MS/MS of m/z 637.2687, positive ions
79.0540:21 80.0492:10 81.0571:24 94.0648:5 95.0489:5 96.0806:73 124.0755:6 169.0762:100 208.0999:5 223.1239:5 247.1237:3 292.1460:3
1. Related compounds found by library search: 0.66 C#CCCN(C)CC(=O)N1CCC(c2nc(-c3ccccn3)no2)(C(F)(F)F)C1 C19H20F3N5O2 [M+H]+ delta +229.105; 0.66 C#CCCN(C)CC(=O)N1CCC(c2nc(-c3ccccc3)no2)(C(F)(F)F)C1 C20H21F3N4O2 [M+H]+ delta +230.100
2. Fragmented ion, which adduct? [M+H]+
3. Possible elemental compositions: C32H35F3N8OS (+1.2 ppm), C34H41FN4O3S2 (+1.6 ppm), C17H43ClF2N10O9S (+3.5 ppm); 386 CHNOPSFCl formulas within 5 ppm
4. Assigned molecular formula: C32H35F3N8OS
5. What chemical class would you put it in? Indoles and derivatives / N-alkylindoles
6. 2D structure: CNc1nc(NC2CCN(Cc3ccc4c(cc(C#N)n4CC45CC(NC=O)(C4)C5)c3C)CC2)c2cc(CC(F)(F)F)sc2n1
7. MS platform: Orbitrap ID-X
8. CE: 60% (normalized)
